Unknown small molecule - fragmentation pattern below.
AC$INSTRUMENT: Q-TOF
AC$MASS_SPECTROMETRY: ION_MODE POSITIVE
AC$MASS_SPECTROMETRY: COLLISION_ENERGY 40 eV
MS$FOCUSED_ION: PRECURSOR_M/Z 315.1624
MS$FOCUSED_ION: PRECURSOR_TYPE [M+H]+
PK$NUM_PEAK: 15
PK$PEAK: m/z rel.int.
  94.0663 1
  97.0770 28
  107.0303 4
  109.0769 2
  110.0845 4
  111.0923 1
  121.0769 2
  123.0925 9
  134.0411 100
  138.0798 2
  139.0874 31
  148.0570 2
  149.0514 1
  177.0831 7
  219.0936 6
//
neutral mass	314.1543
precursor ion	C17H20FN4O+
fragments	219.0936 C12H12FN2O+; 177.0831 C10H10FN2+; 139.0874 C7H11N2O+; 134.0411 C8H5FN+; 97.0770 C5H9N2+
formula	C17H19FN4O
rdbe	10
groups	tertiary amine; nitrile; benzene ring; morpholine; pyrazole; aryl fluoride
smiles	Cc1n[nH]c(C)c1C1COCCN1Cc1ccc(C#N)cc1F
name	4-{[3-(3,5-dimethyl-1H-pyrazol-4-yl)morpholin-4-yl]methyl}-3-fluorobenzonitrile
